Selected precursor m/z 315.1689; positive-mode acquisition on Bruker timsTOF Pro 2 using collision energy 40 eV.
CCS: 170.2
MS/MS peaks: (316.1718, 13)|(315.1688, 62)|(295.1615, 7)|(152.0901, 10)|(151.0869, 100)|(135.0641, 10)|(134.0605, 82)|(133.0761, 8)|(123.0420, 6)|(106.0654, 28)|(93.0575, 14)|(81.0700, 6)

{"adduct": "[M+H]+", "neutral_mass": "314.1606", "precursor_ion": "C16H22F3N2O+", "formula": "C16H21F3N2O", "rdbe": "6", "smiles": "FC(F)(F)CC1CCCCC1NC(=O)CCc1cccnc1"}
